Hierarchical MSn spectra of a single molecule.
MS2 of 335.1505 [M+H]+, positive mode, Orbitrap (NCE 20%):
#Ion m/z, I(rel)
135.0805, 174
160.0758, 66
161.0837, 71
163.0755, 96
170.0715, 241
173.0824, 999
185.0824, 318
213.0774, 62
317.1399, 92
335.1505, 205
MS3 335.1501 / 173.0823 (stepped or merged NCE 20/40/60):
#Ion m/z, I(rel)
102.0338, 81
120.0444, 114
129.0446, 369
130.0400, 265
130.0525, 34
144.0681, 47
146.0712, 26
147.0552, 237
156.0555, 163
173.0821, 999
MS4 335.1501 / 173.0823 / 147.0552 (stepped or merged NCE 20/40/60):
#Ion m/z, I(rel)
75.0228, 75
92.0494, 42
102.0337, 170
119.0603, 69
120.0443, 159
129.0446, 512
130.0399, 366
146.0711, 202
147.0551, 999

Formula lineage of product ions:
C19H19N4O2+, minus C10H10O2 gives C9H9N4+
Question: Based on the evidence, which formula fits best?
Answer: C19H18N4O2
Question: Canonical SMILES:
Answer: Cc1cc(C)cc(OCC(=O)NN=Cc2cnc3ccccc3n2)c1
